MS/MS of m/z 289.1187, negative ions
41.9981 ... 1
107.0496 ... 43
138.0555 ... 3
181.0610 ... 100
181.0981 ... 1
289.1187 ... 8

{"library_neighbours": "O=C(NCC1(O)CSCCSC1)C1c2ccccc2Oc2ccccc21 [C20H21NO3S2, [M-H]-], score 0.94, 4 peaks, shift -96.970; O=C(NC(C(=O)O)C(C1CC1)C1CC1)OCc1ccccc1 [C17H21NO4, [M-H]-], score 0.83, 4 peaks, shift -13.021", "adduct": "[M-H]-", "formula": "C15H18N2O4", "smiles": "Cc1ccc(OCCC(=O)NC2CCC(=O)NC2=O)cc1", "instrument": "Orbitrap ID-X", "collision_energy": "NCE 15%"}
